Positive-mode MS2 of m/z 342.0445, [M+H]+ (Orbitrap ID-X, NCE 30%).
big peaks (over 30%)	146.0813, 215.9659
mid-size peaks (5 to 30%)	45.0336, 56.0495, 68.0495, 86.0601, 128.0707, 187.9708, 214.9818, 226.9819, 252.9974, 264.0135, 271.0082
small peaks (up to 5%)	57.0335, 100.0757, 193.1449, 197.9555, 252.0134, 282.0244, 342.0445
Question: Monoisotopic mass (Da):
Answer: 341.0375
Question: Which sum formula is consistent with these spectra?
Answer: C13H16BrN3O3
Question: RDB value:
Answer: 7
Question: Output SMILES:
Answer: COCC(=O)NC1CN(C(=O)c2nc(C)ccc2Br)C1
